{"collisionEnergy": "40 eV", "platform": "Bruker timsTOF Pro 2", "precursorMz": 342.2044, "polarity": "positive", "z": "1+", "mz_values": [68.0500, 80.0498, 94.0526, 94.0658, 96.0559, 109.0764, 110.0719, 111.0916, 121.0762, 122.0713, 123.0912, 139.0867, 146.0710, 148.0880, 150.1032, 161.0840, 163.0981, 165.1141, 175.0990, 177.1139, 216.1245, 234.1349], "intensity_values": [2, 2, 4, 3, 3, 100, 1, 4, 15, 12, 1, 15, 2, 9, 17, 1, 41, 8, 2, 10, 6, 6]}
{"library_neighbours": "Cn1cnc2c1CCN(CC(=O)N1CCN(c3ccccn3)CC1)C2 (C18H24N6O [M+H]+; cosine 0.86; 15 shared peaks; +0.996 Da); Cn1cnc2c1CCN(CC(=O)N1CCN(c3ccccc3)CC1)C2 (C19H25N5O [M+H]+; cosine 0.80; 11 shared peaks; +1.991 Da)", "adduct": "[M+H]+", "candidate_formulas": "C17H23N7O (+2.1 ppm), C11H25F2N7O3 (-4.6 ppm), C22H25F2N (+4.7 ppm), C15H33Cl2N3O (-8.6 ppm); 32 CHNOPSFCl formulas within 10 ppm", "formula": "C17H23N7O", "fragments": "163.0981 C8H11N4+, 150.1032 C8H12N3+, 109.0764 C6H9N2+", "groups": "amide; tertiary amine; piperazine; imidazole; pyrimidine", "smiles": "Cn1cnc2c1CCN(CC(=O)N1CCN(c3ncccn3)CC1)C2", "name": "2-{1-methyl-1H,4H,5H,6H,7H-imidazo[4,5-c]pyridin-5-yl}-1-[4-(pyrimidin-2-yl)piperazin-1-yl]ethan-1-one"}
